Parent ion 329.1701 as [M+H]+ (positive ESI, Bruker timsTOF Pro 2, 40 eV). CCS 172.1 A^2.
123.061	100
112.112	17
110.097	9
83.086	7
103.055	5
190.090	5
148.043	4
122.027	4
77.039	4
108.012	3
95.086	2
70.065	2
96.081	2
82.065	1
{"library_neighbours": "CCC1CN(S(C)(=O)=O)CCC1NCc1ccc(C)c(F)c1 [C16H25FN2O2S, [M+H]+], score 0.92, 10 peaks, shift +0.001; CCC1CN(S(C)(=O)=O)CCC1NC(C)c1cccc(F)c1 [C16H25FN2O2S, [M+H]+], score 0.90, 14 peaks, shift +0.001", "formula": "C16H25FN2O2S", "smiles": "C1CC(NCc2cc(C)ccc2F)C(CC)CN1S(C)(=O)=O"}
